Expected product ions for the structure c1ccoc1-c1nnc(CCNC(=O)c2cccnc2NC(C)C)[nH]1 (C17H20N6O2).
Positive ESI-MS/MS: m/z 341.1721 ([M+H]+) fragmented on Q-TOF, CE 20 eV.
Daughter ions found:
121.040 ... 6 C6H5N2O+
137.108 ... 6 C8H13N2+
145.077 ... 6 C9H9N2+
163.087 ... 71 C9H11N2O+
179.093 ... 4 C8H11N4O+
205.073 ... 3 C9H9N4O2+
299.126 ... 25 C14H15N6O2+
341.173 ... 100 C17H21N6O2+
CCS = 186.7
